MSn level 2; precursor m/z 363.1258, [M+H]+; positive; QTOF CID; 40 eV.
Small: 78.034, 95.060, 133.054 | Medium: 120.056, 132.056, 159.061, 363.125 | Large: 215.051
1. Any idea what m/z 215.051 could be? C13H8FO2+
2. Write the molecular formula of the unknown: C20H15FN4O2
3. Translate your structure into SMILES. O=C(NCc1nnc2ccccn12)c1ccc(Oc2ccc(F)cc2)cc1
